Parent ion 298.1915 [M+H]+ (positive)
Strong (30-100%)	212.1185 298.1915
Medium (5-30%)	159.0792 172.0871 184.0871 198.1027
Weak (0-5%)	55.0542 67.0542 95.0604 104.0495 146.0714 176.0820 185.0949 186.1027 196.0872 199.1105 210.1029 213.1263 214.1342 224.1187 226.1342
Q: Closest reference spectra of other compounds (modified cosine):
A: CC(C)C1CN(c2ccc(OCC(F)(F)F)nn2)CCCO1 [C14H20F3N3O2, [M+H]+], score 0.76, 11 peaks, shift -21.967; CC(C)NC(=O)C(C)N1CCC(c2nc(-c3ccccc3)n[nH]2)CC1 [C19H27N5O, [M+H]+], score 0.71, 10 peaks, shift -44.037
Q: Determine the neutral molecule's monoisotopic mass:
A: 297.1841
Q: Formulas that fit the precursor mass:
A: C18H23N3O (+0.4 ppm), C10H27N5O3S (+2.6 ppm), C15H24FN3O2 (-3.5 ppm); 6 CHNOPSFCl formulas within 5 ppm
Q: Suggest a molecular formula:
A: C18H23N3O
Q: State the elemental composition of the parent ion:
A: C18H24N3O+
Q: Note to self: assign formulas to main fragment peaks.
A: 212.1185 C13H14N3+; 198.1027 C12H12N3+; 159.0792 C9H9N3+
Q: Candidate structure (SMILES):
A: c1ccc(-c2nnc3n2CCCCC3C2CCOCC2)cc1
Q: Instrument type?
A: Orbitrap ID-X
Q: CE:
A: merged NCE 20/60
